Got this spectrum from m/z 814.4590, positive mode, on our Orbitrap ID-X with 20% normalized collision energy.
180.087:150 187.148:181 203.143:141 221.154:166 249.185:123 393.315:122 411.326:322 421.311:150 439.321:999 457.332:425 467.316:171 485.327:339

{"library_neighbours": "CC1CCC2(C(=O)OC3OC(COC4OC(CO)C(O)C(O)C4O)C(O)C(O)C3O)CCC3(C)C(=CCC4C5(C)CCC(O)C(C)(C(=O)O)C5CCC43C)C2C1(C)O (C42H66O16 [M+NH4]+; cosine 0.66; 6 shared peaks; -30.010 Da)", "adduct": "[M+NH4]+", "formula": "C41H64O15", "fragments": "485.327 C30H45O5+; 457.332 C29H45O4+; 439.321 C29H43O3+; 411.326 C28H43O2+; 187.148 C14H19+", "rdbe": "10", "name": "Dianchinenoside B", "smiles": "C1C(O)C2(C(=O)OC3OC(CO)C(O)C(O)C3O)CCC(C)(C)CC2C2=CCC3C4(C)CCC(OC5OCC(O)C(O)C5O)C(C)(C(=O)O)C4CCC3(C)C12C", "main_genus": "Dianthus"}
